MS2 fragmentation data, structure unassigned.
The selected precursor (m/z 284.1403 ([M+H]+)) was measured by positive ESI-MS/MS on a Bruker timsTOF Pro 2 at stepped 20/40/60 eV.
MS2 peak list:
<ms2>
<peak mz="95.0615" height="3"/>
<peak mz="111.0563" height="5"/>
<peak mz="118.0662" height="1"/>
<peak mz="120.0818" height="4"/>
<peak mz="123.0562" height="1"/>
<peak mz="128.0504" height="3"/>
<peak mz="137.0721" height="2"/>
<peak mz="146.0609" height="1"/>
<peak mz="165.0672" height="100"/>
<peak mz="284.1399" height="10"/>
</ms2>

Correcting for [M+H]+, the parent compound comes out at 284.1403 - 1.0073 = 283.1330 Da.
Formula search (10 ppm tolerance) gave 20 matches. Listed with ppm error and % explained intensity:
C13H18FN3O3 -0.7 ppm, 98%
C9H17N9S +0.9 ppm, 92%
C7H19FN7O2P +3.0 ppm, 97%
C16H17N3O2 +3.3 ppm, 100%
C13H21N3O2S -8.6 ppm, 98%
Since C16H17N3O2 explains more fragment intensity than any rival, it was chosen (+3.3 ppm, RDBE 10).
Working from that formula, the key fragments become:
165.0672 C8H9N2O2+, loss of C8H9N
120.0818 C8H10N+, loss of C8H8N2O2
111.0563 C5H7N2O+, loss of C11H11NO
95.0615 C5H7N2+, loss of C11H11NO2
Fragment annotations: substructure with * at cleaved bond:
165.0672 *C(=O)CCc1nnc(C2CC2)o1
120.0818 *N1CCc2ccccc21
111.0563 *c1nnc(C2CC2)o1
Match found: C16H17N3O2 / O=C(CCc1nnc(C2CC2)o1)N1CCc2ccccc21
